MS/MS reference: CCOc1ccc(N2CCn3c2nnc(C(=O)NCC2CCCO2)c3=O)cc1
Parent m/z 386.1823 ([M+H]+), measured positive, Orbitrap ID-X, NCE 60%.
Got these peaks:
-----
134.0598 : 12% C8H8NO+
174.0661 : 100%
175.0739 : 31%
201.0769 : 11% C10H9N4O+
202.0972 : 12%
203.1051 : 10%
229.0720 : 32% C11H9N4O2+
303.1088 : 18%
-----
